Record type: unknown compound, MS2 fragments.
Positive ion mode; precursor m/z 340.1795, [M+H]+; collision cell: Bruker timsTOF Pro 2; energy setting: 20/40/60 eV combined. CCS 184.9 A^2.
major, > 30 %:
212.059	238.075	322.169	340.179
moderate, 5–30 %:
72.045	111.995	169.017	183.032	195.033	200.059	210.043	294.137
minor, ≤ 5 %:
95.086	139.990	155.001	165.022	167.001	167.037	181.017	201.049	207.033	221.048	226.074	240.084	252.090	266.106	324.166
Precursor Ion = C17H27ClN3O2+
Formula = C17H26ClN3O2
Rdbe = 6
Groups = amide; alcohol; pyridine; piperidine; aryl chloride
Smiles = CN(C)C(=O)c1cnc(N2CCC(C(C)(C)C)C(O)C2)c(Cl)c1
